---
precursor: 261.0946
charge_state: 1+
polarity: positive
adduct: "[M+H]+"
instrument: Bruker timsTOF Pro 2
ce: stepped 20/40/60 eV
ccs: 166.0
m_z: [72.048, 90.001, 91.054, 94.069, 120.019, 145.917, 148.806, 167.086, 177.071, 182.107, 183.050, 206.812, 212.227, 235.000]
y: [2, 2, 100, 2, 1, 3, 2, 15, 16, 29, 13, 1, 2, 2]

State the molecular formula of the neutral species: C15H16O2S. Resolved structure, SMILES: Cc1cc(C)ccc1S(=O)(=O)Cc1ccccc1.
